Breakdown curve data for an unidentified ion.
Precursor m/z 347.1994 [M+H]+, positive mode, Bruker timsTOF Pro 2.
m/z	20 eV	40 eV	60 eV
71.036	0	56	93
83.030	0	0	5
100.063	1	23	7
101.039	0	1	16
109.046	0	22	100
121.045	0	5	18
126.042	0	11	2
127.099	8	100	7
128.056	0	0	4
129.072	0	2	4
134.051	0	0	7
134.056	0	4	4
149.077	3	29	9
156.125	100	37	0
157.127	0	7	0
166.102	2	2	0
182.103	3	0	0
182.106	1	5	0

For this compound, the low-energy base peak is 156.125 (C6H14N5+) and the high-energy base peak is 109.046 (C7H6F+).
Formula	C17H23FN6O
Smiles	CCCCn1nnnc1CNC(=O)NCC1(c2cccc(F)c2)CC1
